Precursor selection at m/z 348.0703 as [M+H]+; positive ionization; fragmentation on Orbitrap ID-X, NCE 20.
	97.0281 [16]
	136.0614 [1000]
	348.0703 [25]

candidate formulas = C10H14N5O7P (-0.2 ppm), C10H9ClF3N9 (+2.5 ppm), C8H14F5NO8 (-2.7 ppm); 51 CHNOPSFCl formulas within 5 ppm
formula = C10H14N5O7P
precursor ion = C10H15N5O7P+
diagnostic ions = 136.0614 = protonated adenine
class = Nucleosides, nucleotides, and analogues > Purine nucleotides > Purine ribonucleotides
np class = Carbohydrates > Nucleosides > Purine nucleos(t)ides
name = 5'-adenylic acid
smiles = Nc1ncnc2c1ncn2C1OC(COP(=O)(O)O)C(O)C1O
reported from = Homo sapiens, Caenorhabditis elegans, Phaseolus vulgaris, Arabidopsis thaliana
